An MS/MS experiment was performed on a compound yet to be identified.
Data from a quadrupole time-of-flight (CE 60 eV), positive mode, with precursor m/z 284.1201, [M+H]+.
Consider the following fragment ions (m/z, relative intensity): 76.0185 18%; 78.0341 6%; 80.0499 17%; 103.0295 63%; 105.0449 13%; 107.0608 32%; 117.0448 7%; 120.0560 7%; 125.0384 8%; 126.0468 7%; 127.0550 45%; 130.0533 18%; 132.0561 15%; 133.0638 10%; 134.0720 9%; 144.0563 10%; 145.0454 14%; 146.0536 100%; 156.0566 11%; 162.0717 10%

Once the [M+H]+ adduct is accounted for, M = 284.1201 - 1.0073 = 283.1128 Da.
21 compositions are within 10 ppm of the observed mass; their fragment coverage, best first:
C16H14FN3O +2.6 ppm, 100%
C9H11F2N9 +8.0 ppm, 100%
C13H15F2N3O2 -1.4 ppm, 96%
C13H18FN3OS -9.3 ppm, 96%
Tie-break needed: C16H14FN3O = C9H11F2N9 on fragment coverage. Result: C16H14FN3O (+2.6 ppm, RDBE 11).
Key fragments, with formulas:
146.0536 C10H7F+, loss of C6H8N3O
145.0454 C10H6F+, loss of C6H9N3O
133.0638 C9H9O+, loss of C7H6FN3
132.0561 C7H6N3+, loss of C9H9FO
107.0608 C6H7N2+, loss of C10H8FNO
105.0449 C6H5N2+, loss of C10H10FNO
103.0295 C6H3N2+, loss of C10H12FNO
80.0499 C5H6N+, loss of C11H9FN2O
76.0185 C5H2N+, loss of C11H13FN2O
Assign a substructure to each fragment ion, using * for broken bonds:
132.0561 *CN(*)c1ncccc1C#N
105.0449 *c1ncccc1C#N
103.0295 *c1ncccc1C#N
80.0499 *c1cccnc1*
Here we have 2-[2-(3-fluorophenyl)-4-hydroxypyrrolidin-1-yl]pyridine-3-carbonitrile, C16H14FN3O, whose SMILES is N#Cc1cccnc1N1CC(O)CC1c1cccc(F)c1.
